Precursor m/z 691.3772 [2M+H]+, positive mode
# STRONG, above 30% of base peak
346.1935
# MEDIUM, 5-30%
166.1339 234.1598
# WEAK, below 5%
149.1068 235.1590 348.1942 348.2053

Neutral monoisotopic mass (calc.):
345.1853
Proposed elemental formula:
C19H24FN3O2
Major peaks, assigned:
234.1598 C13H20N3O+; 166.1339 C9H16N3+
Identify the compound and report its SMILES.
Cc1cc(C2CCCN(C(=O)CCCOc3cccc(F)c3)C2)n[nH]1
Instrument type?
Bruker timsTOF Pro 2
Which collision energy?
stepped 20/40/60 eV
Collision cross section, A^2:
243.2
